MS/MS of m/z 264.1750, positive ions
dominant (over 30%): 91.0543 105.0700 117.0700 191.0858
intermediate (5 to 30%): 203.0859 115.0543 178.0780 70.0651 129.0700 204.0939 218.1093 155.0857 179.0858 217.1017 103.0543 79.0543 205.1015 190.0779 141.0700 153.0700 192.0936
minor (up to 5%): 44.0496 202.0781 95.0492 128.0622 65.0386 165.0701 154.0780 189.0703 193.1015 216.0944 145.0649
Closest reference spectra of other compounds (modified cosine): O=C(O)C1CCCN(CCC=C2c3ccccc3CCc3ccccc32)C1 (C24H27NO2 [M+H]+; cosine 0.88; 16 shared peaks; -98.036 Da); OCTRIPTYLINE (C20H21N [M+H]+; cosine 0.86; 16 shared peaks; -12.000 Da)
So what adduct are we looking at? [M+H]+
Which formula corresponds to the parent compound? C19H21N
Class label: Benzenoids / Dibenzocycloheptenes
SMILES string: c1cccc2c1C(=CCCNC)c1ccccc1CC2
Assigned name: nortriptyline
Which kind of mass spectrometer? Orbitrap ID-X
Which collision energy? 60% (normalized)
